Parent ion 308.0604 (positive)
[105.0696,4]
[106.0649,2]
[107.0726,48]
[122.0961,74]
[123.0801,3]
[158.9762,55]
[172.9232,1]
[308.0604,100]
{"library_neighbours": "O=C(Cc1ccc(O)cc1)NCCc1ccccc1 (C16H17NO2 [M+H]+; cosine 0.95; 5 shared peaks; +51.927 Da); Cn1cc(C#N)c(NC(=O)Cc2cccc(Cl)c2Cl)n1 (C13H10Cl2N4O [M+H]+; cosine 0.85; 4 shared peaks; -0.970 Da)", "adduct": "[M+H]+", "neutral_mass": "307.0531", "candidate_formulas": "C16H15Cl2NO (+0.2 ppm), C12H16ClFNO3P (-3.0 ppm), C10H4F3N9 (-3.4 ppm), C13H16Cl2FNO2 (-3.5 ppm); 29 CHNOPSFCl formulas within 5 ppm", "formula": "C16H15Cl2NO", "precursor_ion": "C16H16Cl2NO+", "fragments": "158.9762 C7H5Cl2+; 122.0961 C8H12N+; 107.0726 C7H9N+", "groups": "amide; benzene ring; aryl chloride", "smiles": "Cc1ccc(C)c(NC(=O)Cc2c(Cl)cccc2Cl)c1", "instrument": "Orbitrap ID-X", "collision_energy": "stepped or merged NCE 20/45/60"}
